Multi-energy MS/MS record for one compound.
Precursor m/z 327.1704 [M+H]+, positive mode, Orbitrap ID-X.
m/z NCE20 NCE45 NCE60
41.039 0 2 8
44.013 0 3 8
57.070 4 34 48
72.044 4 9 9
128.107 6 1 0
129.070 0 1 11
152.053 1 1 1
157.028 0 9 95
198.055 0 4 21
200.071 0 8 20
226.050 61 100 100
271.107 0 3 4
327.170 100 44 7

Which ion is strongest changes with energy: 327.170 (C19H23N2O3+) at the low end, 226.050 (C13H8NO3+) at the high end.
Question: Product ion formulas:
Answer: 226.050 C13H8NO3+, 200.071 C12H10NO2+, 198.055 C12H8NO2+, 57.070 C4H9+
Question: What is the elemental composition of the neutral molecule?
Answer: C19H22N2O3
Question: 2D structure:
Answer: CCCCN(CC)C(=O)c1cc2c(=O)oc3ccccc3c2n1C
Question: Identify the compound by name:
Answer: N-BUTYL-N-ETHYL-1-METHYL-4-OXO-1H,4H-CHROMENO[4,3-B]PYRROLE-2-CARBOXAMIDE
